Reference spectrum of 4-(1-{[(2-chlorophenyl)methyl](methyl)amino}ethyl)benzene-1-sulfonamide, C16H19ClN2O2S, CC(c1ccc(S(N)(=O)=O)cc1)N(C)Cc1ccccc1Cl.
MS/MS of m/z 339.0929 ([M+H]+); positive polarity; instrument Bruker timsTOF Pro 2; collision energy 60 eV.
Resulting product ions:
above 30% of base peak: [77.0386 [C6H5+] 103.0546 [C8H7+] 120.0811 [C8H10N+] 125.0158 [C7H6Cl+]]
5-30%: [79.9801 [H2NO2S+] 89.0385 [C7H5+] 91.0544 [C7H7+] 93.0576 93.0700 [C7H9+] 104.0617 [C8H8+] 121.0652]
below 5%: [79.0537 [C6H7+] 94.0650 98.9999 102.0463 [C8H6+] 118.0654 [C8H8N+] 119.0726 [C8H9N+]]
Collision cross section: 179.0
